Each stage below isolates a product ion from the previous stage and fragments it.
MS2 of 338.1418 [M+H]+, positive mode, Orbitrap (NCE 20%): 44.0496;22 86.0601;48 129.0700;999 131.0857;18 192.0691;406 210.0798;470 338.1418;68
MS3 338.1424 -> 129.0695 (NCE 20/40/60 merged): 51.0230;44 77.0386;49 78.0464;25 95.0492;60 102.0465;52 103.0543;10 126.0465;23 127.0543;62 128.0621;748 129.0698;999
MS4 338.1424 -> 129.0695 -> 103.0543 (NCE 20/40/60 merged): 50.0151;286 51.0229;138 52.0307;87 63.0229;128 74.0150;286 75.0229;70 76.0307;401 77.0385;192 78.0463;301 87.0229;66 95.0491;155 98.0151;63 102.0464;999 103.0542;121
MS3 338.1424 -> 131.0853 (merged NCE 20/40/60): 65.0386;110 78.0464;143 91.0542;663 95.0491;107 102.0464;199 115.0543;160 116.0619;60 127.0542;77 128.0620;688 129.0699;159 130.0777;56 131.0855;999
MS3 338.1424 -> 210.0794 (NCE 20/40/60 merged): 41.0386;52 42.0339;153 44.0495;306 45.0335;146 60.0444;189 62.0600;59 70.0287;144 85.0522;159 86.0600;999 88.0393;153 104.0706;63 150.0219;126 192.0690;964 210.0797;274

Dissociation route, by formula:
C17H24NO4S+ -(C7H15NO4S)-> C10H9+ -(C2H2)-> C8H7+
C17H24NO4S+ -(C7H13NO4S)-> C10H11+
C17H24NO4S+ -(C10H8)-> C7H16NO4S+
Q: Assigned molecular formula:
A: C17H23NO4S
Q: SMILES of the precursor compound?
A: CC(C)S(=O)(=O)CC(=O)N1CCOC2(CCc3ccccc32)C1
